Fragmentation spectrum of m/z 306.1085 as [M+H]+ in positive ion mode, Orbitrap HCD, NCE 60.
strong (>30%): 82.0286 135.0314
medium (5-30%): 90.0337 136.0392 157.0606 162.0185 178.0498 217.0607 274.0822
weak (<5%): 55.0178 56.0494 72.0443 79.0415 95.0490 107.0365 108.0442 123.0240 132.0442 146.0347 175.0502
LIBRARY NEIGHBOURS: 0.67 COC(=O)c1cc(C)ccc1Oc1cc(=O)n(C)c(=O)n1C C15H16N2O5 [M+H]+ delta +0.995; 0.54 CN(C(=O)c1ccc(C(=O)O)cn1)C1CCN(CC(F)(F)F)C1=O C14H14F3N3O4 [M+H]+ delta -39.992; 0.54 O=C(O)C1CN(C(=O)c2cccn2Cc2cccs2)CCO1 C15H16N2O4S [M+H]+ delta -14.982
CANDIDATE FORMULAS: C14H15N3O5 (+0.2 ppm), C11H16FN3O6 (-3.6 ppm), C17H14F3NO (-5.0 ppm); 22 CHNOPSFCl formulas within 5 ppm
FORMULA: C14H15N3O5
PRECURSOR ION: C14H16N3O5+
GROUPS: methoxy, carbamate, benzene ring, pyrimidine
SMILES: COC(=O)Nc1cccc(Oc2cc(=O)n(C)c(=O)n2C)c1
